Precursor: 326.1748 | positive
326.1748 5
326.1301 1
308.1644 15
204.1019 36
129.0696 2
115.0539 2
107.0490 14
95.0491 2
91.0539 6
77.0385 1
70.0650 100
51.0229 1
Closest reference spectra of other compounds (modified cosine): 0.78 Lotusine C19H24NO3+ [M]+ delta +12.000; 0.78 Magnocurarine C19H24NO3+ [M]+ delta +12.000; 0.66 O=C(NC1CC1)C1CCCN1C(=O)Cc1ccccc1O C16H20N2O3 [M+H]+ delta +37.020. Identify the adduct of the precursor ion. [M+H]+. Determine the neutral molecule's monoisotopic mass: 325.1678. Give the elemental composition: C20H23NO3. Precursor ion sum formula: C20H24NO3+. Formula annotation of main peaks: 308.1644 C20H22NO2+; 204.1019 C12H14NO2+; 70.0650 C4H8N+. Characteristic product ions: 107.0490 = hydroxybenzyl; 91.0539 = benzyl/tropylium; 70.0650 = pyrrolinium (proline/pyrrolidine immonium). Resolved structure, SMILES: O=C(Cc1ccc(O)cc1)N1CCCC1CC(O)c1ccccc1. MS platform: Orbitrap ID-X, MSn scans merged into one pseudo-MS2. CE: merged NCE 15/20/40/60.
